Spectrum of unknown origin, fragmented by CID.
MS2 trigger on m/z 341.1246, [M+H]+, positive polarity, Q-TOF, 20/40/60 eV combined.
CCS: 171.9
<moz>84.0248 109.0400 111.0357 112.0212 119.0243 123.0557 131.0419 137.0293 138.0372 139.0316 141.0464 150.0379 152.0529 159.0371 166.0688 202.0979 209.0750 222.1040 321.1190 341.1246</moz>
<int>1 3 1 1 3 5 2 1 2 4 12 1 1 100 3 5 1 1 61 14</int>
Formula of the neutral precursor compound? C15H18F2N4OS. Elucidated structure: n1(C)ncc(C(=O)N2CCC(c3ncc(C)s3)CC2)c1C(F)F.
